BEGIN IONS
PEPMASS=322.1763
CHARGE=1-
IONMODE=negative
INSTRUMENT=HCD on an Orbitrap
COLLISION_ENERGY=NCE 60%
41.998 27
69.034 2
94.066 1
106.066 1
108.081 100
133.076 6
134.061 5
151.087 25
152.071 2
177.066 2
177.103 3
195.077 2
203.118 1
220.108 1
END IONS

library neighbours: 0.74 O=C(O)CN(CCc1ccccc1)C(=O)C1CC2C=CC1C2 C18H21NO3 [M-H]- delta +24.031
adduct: [M-H]-
formula: C16H25N3O4
fragments: 177.103 C10H13N2O-, 151.087 C8H11N2O-, 134.061 C8H8NO-, 133.076 C8H9N2-, 108.081 C7H10N-, 41.998 CNO-
smiles: CCc1c(C(=O)N2CCOCC2CCOC)[nH]c(C)c1C(N)=O
